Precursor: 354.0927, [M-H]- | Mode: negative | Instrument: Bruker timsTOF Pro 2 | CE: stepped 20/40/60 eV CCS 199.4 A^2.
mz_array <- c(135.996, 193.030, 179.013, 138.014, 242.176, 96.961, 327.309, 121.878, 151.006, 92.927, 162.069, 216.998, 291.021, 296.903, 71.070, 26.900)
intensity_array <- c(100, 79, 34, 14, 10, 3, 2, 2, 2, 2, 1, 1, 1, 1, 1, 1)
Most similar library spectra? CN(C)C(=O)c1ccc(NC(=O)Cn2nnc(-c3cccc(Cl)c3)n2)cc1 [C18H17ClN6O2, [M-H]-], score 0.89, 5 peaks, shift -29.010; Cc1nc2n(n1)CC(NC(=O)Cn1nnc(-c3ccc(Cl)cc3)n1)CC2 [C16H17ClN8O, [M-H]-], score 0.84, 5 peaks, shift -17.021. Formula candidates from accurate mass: C17H22ClNO3S (-2.6 ppm), C15H16ClF2N5O (-3.3 ppm), C9H22N7O2PS2 (-4.0 ppm); 94 CHNOPSFCl formulas within 10 ppm. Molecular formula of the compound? C15H16ClF2N5O. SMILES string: O=C(Cn1nnc(-c2ccc(Cl)cc2)n1)NC1CCCC(F)(F)C1.
